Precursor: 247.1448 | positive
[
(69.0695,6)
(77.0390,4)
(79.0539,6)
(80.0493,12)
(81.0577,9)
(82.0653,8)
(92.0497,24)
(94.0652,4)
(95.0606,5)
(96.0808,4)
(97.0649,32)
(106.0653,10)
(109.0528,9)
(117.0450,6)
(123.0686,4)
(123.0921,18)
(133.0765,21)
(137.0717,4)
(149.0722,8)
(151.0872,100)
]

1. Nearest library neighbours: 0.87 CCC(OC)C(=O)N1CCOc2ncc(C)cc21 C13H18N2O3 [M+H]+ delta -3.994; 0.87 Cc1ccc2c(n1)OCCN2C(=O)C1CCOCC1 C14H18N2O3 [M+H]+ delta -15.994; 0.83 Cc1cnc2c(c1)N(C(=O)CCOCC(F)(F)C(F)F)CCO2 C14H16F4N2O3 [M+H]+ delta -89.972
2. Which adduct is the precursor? [M+H]+
3. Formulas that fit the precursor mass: C7H18N8S (0.0 ppm), C14H18N2O2 (+2.8 ppm), C13H23ClO2 (-4.6 ppm); 8 CHNOPSFCl formulas within 10 ppm
4. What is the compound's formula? C14H18N2O2
5. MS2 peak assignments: 151.0872 C8H11N2O+, 97.0649 C6H9O+, 92.0497 C6H6N+
6. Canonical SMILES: Cc1ccc2c(n1)OCCN2C(=O)C1CC1(C)C
7. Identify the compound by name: 1-[(1S)-2,2-dimethylcyclopropanecarbonyl]-6-methyl-1H,2H,3H-pyrido[2,3-b][1,4]oxazine
8. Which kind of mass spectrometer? Bruker timsTOF Pro 2
9. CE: 40 eV
10. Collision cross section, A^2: 155.7
